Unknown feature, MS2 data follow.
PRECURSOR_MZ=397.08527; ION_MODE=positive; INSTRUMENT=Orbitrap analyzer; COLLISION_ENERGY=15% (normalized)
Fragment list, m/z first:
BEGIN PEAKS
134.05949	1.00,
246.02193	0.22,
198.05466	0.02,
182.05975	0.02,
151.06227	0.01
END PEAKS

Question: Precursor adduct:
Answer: [M+H]+
Question: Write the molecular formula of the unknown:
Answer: C20H16N2O5S
Question: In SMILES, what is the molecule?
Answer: CN1C(=O)c2cccc3c(S(=O)(=O)N(C)c4ccccc4C(=O)O)ccc1c23
